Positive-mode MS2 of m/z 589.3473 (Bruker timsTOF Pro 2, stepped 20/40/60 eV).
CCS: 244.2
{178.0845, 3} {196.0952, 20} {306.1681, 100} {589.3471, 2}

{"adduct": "[2M+Na]+", "neutral_mass": "283.1784", "formula": "C15H25NO4", "fragments": "306.1681 C15H25NNaO4+; 196.0952 C8H15NNaO3+; 178.0845 C8H13NNaO2+", "smiles": "O=C(O)CCN(CC1CCCO1)C(=O)C1CCCCC1"}
